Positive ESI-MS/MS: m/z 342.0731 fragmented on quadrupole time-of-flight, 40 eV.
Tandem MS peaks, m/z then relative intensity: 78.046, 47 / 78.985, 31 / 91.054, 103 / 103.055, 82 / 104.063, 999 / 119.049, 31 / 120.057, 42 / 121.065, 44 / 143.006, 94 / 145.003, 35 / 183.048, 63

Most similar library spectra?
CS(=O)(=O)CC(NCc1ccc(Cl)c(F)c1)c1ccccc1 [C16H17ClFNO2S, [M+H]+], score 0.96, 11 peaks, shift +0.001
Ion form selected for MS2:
[M+H]+
Monoisotopic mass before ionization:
341.0653
Neutral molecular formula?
C16H17ClFNO2S
Any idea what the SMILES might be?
CS(=O)(=O)CC(NCc1cc(F)ccc1Cl)c1ccccc1
